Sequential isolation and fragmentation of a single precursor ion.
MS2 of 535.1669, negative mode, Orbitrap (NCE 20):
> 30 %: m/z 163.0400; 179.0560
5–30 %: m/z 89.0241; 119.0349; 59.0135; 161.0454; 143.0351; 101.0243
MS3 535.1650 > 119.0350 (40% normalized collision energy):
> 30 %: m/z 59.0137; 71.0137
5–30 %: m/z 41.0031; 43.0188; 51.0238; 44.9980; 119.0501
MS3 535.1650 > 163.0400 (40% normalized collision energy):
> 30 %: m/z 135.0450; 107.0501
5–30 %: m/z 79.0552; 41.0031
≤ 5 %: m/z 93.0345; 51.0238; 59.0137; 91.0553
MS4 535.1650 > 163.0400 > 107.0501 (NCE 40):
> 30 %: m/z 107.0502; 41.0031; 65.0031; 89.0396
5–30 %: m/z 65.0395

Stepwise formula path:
C22H31O15- -(C18H24O11)-> C4H7O4-
C22H31O15- -(C13H24O12)-> C9H7O3- -(C2O2)-> C7H7O-
ADDUCT	[M+HCOO]-
FORMULA	C21H30O13
CLASS	Terpene glycosides
NP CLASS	Terpenoids; Monoterpenoids; Iridoids monoterpenoids
NAME	Teucardoside
SMILES	OC1C(OC2OC=CC3(OC4OC(C)C(O)C(O)C4O)C(=O)C=C(C)C23)OC(CO)C(O)C1O
